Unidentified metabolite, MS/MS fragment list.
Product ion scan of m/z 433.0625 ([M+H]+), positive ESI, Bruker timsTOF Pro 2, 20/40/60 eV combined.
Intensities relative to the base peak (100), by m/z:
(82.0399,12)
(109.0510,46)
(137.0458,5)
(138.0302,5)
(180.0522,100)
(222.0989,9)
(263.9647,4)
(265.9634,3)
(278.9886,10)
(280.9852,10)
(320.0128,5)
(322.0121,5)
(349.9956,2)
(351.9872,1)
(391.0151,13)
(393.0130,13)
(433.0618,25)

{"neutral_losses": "C3H6 (propene) to 391.0151", "formula": "C17H17BrN6O3", "groups": "methoxy, benzene ring, imidazole, pyrimidine, aryl bromide", "smiles": "COc1ccc(Br)cc1-c1nnc2n(C(C)C)c3c(=O)[nH]c(=O)n(C)c3n12"}
